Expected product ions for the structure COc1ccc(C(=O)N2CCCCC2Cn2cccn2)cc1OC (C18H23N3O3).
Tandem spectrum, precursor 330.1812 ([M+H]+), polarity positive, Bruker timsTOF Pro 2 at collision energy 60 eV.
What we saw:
MAJOR (30-100%): m/z 77.038,79.054,94.041,121.028,122.036,137.060,149.024,165.055,246.113
MODERATE (5-30%): m/z 66.046,92.025,98.096,107.013,107.049,109.065,135.044,151.076,201.115,217.110,218.118
CCS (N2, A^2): 179.5
